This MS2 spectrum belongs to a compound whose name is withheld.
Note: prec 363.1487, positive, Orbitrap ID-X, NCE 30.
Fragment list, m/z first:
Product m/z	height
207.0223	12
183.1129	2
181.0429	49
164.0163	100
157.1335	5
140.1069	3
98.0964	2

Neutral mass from [M+H]+: 363.1487 - 1.0073 = 362.1414 Da.
Of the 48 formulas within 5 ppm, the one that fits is C17H22N4O3S (+0.4 ppm, RDBE 9).
So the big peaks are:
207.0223 C9H7N2O2S+, loss of C8H16N2O
181.0429 C8H9N2OS+, loss of C9H14N2O2
164.0163 C8H6NOS+, loss of C9H17N3O2
157.1335 C8H17N2O+, loss of C9H6N2O2S
Everything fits CC(=O)N1CCC(CNC(=O)NCc2csc(-c3ccco3)n2)CC1, a C17H22N4O3S molecule.
